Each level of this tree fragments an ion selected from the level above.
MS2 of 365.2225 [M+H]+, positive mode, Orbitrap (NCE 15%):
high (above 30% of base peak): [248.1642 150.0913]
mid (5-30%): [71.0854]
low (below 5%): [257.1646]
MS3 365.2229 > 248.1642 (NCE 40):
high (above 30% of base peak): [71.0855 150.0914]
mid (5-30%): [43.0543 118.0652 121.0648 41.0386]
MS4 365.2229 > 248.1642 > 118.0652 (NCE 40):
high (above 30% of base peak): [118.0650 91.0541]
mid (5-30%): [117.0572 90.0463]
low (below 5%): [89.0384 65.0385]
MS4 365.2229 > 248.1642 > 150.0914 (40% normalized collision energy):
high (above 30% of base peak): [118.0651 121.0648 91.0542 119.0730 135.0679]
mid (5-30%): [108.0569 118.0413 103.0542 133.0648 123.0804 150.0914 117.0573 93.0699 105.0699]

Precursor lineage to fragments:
C23H29N2O2+ -(C8H7N)-> C15H22NO2+ -(C7H14O2)-> C8H8N+
C23H29N2O2+ -(C8H7N)-> C15H22NO2+ -(C6H10O)-> C9H12NO+
Suggest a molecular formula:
C23H28N2O2
Elucidated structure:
CCC(CC)C(=O)NCC(c1ccc(OC)cc1)c1c[nH]c2ccccc12
